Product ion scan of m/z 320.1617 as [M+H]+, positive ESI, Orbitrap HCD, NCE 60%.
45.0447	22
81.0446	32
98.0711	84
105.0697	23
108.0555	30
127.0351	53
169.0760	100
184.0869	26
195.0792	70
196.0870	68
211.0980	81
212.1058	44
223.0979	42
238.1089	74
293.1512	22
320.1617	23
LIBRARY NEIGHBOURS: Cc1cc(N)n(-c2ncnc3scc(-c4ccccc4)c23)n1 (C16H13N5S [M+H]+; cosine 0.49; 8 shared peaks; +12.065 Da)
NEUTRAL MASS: 319.1545
CANDIDATE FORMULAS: C17H17N7 (-0.4 ppm), C14H26FN3S2 (-2.5 ppm), C16H21N3O4 (+3.8 ppm); 16 CHNOPSFCl formulas within 5 ppm
FORMULA: C17H17N7
PRECURSOR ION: C17H18N7+
RDBE: 13
SMILES: Cc1cc(N)n(-c2ncnc3c2cnn3-c2cccc(C)c2C)n1
